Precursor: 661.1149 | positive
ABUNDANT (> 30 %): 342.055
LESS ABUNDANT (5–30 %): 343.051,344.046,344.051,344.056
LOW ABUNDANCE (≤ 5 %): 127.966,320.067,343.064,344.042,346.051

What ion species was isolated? [2M+Na]+
Calculate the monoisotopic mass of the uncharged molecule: 319.0645
Which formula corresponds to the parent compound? C13H18ClNO4S
MS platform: Bruker timsTOF Pro 2
Collision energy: 40 eV
Collision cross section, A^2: 262.1
